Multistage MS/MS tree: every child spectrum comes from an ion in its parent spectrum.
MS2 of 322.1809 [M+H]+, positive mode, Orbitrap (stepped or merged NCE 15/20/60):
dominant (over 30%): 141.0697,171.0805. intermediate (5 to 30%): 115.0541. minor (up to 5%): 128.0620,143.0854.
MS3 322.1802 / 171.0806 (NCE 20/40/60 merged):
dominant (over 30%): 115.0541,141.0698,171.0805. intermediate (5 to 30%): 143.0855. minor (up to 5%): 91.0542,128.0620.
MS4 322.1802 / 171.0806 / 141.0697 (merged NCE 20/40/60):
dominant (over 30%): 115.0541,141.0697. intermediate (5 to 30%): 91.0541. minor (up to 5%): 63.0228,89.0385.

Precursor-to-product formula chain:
C21H24NO2+, minus C9H13NO gives C12H11O+, minus CH2O gives C11H9+
FORMULA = C21H23NO2
SMILES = COc1ccc(CCNCc2c(OC)ccc3ccccc23)cc1
NAME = N-[(2-methoxynaphthalen-1-yl)methyl]-2-(4-methoxyphenyl)ethanamine
